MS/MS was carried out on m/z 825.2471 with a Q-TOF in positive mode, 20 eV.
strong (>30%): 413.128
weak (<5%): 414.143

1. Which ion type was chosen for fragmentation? [2M+H]+
2. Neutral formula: C20H20N4O4S
3. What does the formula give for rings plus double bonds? 13
